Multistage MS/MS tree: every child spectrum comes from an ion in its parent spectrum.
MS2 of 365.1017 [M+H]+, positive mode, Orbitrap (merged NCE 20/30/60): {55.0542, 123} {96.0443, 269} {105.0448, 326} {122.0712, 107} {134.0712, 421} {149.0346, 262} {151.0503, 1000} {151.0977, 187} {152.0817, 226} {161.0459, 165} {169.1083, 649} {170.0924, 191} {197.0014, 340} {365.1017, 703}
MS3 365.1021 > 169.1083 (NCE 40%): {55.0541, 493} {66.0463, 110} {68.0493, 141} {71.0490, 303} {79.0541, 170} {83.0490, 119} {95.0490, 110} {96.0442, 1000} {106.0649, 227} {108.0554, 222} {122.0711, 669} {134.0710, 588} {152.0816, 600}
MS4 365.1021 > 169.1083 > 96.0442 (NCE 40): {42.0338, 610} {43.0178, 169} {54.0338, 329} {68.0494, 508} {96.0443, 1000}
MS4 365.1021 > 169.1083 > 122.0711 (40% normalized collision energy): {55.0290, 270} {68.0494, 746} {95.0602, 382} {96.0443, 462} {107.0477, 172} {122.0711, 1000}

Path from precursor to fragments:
C14H17N6O4S+ -(C7H4N2O3S)-> C7H13N4O+ -(CH5NO)-> C6H8N3+
formula	C14H16N6O4S
smiles	O1CCCC1c1n[nH]c(CNS(=O)(=O)c2ccc3[nH]c(=O)[nH]c3c2)n1
